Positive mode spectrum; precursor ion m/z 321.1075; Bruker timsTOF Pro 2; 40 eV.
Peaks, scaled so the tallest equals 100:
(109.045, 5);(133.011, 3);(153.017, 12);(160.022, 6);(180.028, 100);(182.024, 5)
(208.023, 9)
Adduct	[M+H]+
Formula	C16H17FN2O2S
Fragments	208.023 C10H7FNOS+, 180.028 C9H7FNS+, 160.022 C9H6NS+, 109.045 C7H6F+
Smiles	O=C(Cn1c(-c2ccccc2F)csc1=O)NCC1CCC1
